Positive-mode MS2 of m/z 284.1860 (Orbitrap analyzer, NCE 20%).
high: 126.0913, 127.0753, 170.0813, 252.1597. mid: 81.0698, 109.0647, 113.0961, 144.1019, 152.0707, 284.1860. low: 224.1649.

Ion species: [M+H]+
Q: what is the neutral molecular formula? C15H25NO4
Substructure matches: carboxylic acid, amide, methoxy
Please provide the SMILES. C1CC(C(=O)O)CCC1NC(=O)C1(OC)CCCCC1
